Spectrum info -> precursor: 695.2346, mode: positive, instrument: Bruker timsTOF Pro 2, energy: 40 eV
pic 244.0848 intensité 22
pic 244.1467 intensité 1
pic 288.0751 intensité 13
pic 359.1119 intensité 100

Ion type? [2M+Na]+. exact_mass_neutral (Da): 336.1222. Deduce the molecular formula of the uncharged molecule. C18H16N4O3. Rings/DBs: 13. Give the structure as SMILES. CN(CC(=O)O)C(=O)c1nc(-c2ccccc2)n(-c2ccccc2)n1. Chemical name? 2-[1-(1,5-diphenyl-1H-1,2,4-triazol-3-yl)-N-methylformamido]acetic acid.
